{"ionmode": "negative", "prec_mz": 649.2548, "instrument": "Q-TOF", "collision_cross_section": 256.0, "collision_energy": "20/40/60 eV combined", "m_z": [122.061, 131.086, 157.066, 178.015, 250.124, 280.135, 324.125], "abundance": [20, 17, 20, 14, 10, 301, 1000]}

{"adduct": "[2M-H]-", "formula": "C19H19NO4", "fragments": "324.125 C19H18NO4-, 280.135 C18H18NO2-", "smiles": "OC(=O)c1ccc(NC(=O)C2CC2c2cccc(C)c2)cc1OC"}
